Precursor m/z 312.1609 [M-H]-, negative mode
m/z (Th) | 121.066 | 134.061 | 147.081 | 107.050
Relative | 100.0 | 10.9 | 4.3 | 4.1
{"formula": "C19H23NO3", "precursor_ion": "C19H22NO3-", "smiles": "c1c(O)ccc(NC(=O)CCOc2ccc(C)cc2C)c1CC", "instrument": "Bruker timsTOF Pro 2", "collision_energy": "60 eV", "ccs": "189.5"}
